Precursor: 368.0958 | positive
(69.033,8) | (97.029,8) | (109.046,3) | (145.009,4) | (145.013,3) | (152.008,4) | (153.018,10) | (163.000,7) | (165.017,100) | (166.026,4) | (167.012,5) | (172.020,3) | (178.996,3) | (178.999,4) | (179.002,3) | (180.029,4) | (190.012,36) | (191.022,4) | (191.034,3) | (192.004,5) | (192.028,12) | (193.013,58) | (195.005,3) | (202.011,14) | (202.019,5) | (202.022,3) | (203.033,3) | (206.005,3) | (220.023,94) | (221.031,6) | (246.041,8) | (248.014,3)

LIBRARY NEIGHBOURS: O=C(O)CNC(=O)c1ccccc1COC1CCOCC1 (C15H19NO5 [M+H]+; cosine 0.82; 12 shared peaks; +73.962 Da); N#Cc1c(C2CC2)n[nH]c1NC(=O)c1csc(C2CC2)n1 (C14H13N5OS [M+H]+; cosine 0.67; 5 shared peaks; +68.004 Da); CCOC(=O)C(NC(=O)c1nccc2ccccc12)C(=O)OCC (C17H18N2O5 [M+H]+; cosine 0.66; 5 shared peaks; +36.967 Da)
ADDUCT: [M+H]+
FORMULA: C17H18FNO5S
FRAGMENTS: 220.023 C11H7FNOS+; 190.012 C10H5FNS+; 165.017 C9H6FS+
GROUPS: ester; amide; methoxy; benzene ring; thiophene; aryl fluoride
SMILES: COCc1c(C(=O)NC2(C(=O)OC)CCOC2)sc2cccc(F)c12
INSTRUMENT: Bruker timsTOF Pro 2
COLLISION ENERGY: 60 eV
CCS: 178.2
